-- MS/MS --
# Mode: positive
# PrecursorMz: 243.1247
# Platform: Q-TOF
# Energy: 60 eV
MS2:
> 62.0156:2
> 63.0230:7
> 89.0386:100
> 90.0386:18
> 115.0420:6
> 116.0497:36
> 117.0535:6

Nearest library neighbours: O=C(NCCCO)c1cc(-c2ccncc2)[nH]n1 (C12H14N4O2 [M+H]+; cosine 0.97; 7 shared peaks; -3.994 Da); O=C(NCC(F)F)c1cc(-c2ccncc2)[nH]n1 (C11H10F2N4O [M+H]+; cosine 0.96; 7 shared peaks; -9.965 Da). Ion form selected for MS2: [M+H]+. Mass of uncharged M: 242.1168. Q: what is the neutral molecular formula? C13H14N4O. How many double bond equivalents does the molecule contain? 9. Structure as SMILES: O=C(NCC1CC1)c1cc(-c2ccncc2)[nH]n1. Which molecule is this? N-(cyclopropylmethyl)-5-(pyridin-4-yl)-1H-pyrazole-3-carboxamide.
